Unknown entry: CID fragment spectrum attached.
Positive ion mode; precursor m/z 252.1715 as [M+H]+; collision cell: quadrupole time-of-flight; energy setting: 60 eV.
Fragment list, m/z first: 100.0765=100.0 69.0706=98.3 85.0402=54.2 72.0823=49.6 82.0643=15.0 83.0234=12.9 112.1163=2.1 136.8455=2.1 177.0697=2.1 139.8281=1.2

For [M+H]+ the neutral molecule weighs 252.1715 - 1.0073 = 251.1642.
The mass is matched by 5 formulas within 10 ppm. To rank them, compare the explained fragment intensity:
C13H21N3O2 +3.4 ppm, 98%
C10H22FN3O3 -1.2 ppm, 73%
C11H26NO3P -3.2 ppm, 73%
Final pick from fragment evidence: C13H21N3O2, at +3.4 ppm, RDBE 5.
Here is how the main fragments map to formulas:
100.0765 C5H10NO+, loss of C8H12N2O; methylene-morpholinium
85.0402 C3H5N2O+, loss of C10H17NO
83.0234 C3H3N2O+, loss of C10H19NO
82.0643 C5H8N+, loss of C8H14N2O2
72.0823 C4H10N+, loss of C9H12N2O2
69.0706 C5H9+, loss of C8H13N3O2; prenyl cation
Substructures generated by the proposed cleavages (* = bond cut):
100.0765 *C1CN(*)CC(C)O1
85.0402 *c1nc(C)no1
83.0234 *c1nc(C)no1
82.0643 *N(*)CC=C(C)C
The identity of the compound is CC(C)=CCN1CC(C)OC(c2nc(C)no2)C1, formula C13H21N3O2.
